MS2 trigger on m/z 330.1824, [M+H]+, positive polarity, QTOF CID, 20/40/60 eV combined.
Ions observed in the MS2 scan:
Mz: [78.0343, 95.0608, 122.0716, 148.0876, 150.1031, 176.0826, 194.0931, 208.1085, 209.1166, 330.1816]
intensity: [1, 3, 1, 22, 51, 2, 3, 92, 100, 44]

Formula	C18H23N3O3
Smiles	COC(=O)C1CCn2c(nnc2C(C)Oc2cccc(C)c2C)C1
